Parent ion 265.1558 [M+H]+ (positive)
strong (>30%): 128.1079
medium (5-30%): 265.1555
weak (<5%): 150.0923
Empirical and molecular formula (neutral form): C14H20N2O3. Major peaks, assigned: 128.1079 C7H14NO+. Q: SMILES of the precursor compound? CC(C)(C(=O)Nc1ccc(O)cc1)N1CCOCC1. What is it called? N-(4-hydroxyphenyl)-2-methyl-2-(morpholin-4-yl)propanamide. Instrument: Bruker timsTOF Pro 2. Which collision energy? 20 eV.
